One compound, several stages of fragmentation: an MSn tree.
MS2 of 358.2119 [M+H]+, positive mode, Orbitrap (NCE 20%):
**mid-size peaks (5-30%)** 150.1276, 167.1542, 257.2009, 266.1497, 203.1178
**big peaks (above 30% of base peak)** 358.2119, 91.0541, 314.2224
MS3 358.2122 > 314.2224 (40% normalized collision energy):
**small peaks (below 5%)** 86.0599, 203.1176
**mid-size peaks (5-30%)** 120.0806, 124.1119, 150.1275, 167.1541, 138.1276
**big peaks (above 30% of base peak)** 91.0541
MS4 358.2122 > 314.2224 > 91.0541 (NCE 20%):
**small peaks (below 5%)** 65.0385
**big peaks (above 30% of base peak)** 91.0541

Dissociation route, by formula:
C20H28N3O3+ -(CO2)-> C19H28N3O+ -(C12H21N3O)-> C7H7+
Formula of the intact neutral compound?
C20H27N3O3
Q: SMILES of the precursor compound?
O=C(CNC(=O)OCc1ccccc1)N1CC(N2CC3CCCC3C2)C1
